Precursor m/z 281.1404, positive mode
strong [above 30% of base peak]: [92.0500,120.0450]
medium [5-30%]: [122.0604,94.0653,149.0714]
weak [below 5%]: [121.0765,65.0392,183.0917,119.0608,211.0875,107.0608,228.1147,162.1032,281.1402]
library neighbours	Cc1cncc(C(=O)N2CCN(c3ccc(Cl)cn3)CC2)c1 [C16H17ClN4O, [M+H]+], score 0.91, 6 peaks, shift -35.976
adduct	[M+H]+
candidate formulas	C13H17FN4O2 (-1.5 ppm), C16H16N4O (+2.5 ppm), C9H13FN10 (+8.0 ppm); 20 CHNOPSFCl formulas within 10 ppm
formula	C16H16N4O
precursor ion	C16H17N4O+
fragments	149.0714 C8H9N2O+, 122.0604 C7H8NO+, 120.0450 C7H6NO+, 94.0653 C6H8N+, 92.0500 C6H6N+
smiles	Cc1ncccc1C(=O)N(CCC#N)Cc1cccnc1
instrument	Bruker timsTOF Pro 2
collision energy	40 eV
ccs	166.6
